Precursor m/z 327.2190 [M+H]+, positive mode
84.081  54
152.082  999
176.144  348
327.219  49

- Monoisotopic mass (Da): 326.2107
- Formula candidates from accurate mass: C18H31ClN2O (-2.4 ppm), C11H28ClFN8 (+2.4 ppm), C19H26N4O (+3.3 ppm); 10 CHNOPSFCl formulas within 5 ppm
- what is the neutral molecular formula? C19H26N4O
- Major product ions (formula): 176.144 C12H18N+, 152.082 C7H10N3O+, 84.081 C5H10N+
- Top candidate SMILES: n1(C)cc(NC(=O)N2CCC(c3ccccc3C)CC2)c(CC)n1
- Which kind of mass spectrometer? Orbitrap ID-X
- Collision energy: NCE 30
